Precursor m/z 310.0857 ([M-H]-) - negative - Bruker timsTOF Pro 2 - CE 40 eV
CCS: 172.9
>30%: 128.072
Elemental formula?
C15H18ClNO4
What's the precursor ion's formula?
C15H17ClNO4-
Compute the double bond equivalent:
7
Q: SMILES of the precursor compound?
c1c(Cl)ccc(OC)c1CC(=O)NC1(C(=O)O)CCCC1
